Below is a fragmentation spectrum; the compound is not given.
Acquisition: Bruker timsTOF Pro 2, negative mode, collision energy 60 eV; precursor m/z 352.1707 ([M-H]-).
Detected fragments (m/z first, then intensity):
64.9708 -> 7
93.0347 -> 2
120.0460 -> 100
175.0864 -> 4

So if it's [M-H]-, the molecule itself is 352.1707 + 1.0073 = 353.1780 Da.
Even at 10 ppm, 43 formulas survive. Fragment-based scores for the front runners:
C17H27N3O3S +1.9 ppm, 100%
C11H28N7O2PS +4.8 ppm, 100%
C10H24FN9O2S +6.2 ppm, 100%
Rather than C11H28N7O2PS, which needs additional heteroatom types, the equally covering C17H27N3O3S is selected (+1.9 ppm, RDBE 6).
Fragment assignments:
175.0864 C10H11N2O-, loss of C7H15NO2S
120.0460 C7H6NO-, loss of C10H20N2O2S
64.9708 HO2S-, loss of C17H25N3O
Fragment-to-structure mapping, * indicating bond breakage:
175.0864 *N1CCN(c2cccc(O)c2)CC1
Correct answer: CN(C1CCCCC1)S(=O)(=O)N1CCN(c2cccc(O)c2)CC1 with formula C17H27N3O3S
